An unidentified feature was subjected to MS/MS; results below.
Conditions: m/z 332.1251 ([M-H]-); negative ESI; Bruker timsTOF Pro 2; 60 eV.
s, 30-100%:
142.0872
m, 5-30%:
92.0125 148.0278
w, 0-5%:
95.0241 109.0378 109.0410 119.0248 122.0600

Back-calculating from [M-H]-, 332.1251 + 1.0073 yields a neutral mass of 333.1324 Da.
Searched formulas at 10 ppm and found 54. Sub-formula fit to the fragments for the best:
C16H19N3O5 -0.3 ppm, 100%
C11H20ClN7O3 +2.3 ppm, 100%
C10H20N7O4P +2.8 ppm, 100%
C13H20FN3O6 -3.7 ppm, 100%
C17H15N7O -4.3 ppm, 100%
C16H19N3O5 or C17H15N7O? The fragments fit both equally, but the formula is C16H19N3O5 (-0.3 ppm, RDBE 9).
Proposed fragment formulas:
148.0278 C7H4N2O2-, loss of C9H14NO3
142.0872 C7H12NO2-, loss of C9H6N2O3
119.0248 C6H3N2O-, loss of C10H15NO4
109.0410 C5H5N2O-, loss of C11H13NO4
92.0125 C5H2NO-, loss of C11H16N2O4
Output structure CC1CC(C(=O)O)CN(C(=O)CCc2nc(-c3ccoc3)no2)C1, formula C16H19N3O5.
